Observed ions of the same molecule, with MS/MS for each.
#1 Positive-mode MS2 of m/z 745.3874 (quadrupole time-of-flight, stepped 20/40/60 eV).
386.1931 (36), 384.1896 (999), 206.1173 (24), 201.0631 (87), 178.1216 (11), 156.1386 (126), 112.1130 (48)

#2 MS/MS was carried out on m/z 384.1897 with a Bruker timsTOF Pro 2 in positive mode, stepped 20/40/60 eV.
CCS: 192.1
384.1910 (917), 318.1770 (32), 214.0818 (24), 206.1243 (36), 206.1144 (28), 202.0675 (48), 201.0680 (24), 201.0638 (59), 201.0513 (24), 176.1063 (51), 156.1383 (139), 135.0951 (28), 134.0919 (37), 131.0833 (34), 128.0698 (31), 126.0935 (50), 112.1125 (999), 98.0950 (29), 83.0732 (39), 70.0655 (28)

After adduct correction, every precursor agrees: 361.1991 from 745.3874 as [2M+Na]+, 361.2005 from 384.1897 as [M+Na]+.
Question: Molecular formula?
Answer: C19H27N3O4
Question: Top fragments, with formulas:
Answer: from the [2M+Na]+ precursor, 384.1896 C19H27N3NaO4+; 201.0631 C9H10N2NaO2+; 156.1386 C9H18NO+; 112.1130 C7H14N+
Question: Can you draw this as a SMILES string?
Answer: COc1ccc(-c2noc(CN3CCCCCC3CCO)n2)c(OC)c1
